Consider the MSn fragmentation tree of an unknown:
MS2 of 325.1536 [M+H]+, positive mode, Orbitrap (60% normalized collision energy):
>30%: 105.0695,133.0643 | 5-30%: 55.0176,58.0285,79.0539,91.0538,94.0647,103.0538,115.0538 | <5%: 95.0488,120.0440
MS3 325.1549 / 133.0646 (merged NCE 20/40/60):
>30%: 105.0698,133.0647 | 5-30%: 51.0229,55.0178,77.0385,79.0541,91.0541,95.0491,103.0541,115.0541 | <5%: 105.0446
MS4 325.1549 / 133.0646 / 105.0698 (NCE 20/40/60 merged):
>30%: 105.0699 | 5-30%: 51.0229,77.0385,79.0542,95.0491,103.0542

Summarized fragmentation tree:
C19H21N2O3+, minus C10H12N2O2 gives C9H9O+, minus CO gives C8H9+
Question: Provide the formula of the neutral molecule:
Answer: C19H20N2O3
Question: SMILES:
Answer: c1ccc(C(=O)NC)cc1NC(=O)CC1OCCc2ccccc21
